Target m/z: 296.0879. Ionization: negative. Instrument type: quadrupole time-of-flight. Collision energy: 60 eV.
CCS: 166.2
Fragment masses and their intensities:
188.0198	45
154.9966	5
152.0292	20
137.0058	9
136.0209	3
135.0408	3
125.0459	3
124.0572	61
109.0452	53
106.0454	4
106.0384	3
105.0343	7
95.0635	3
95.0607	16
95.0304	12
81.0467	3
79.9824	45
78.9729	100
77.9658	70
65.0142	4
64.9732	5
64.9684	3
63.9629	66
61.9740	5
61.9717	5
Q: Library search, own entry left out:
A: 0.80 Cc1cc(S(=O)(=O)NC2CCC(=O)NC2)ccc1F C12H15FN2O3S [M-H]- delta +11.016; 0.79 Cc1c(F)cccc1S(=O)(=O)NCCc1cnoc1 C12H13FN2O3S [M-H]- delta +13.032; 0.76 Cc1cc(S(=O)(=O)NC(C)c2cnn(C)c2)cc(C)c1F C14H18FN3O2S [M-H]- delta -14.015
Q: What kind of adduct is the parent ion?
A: [M-H]-
Q: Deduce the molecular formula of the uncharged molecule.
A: C13H16FN3O2S
Q: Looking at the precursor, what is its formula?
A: C13H15FN3O2S-
Q: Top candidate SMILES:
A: Cc1cc(F)ccc1S(=O)(=O)NCc1cn(C)nc1C
Q: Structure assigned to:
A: N-[(1,3-dimethyl-1H-pyrazol-4-yl)methyl]-4-fluoro-2-methylbenzene-1-sulfonamide
